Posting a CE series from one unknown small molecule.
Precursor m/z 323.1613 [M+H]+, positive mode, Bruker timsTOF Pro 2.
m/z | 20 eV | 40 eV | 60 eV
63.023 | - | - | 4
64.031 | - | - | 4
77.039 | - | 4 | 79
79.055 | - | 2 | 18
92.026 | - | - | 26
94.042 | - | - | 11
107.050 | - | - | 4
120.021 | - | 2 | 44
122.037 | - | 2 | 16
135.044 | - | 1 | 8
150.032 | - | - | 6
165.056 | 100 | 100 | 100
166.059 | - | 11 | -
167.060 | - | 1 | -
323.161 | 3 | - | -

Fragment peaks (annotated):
165.056 C9H9O3+, 122.037 C7H6O2+, 120.021 C7H4O2+, 94.042 C6H6O+, 92.026 C6H4O+, 79.055 C6H7+, 77.039 C6H5+
Formula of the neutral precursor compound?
C16H22N2O5
Molecular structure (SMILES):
COCC1(C(N)=O)CCCN1Cc1cc(OC)c2c(c1)OCO2
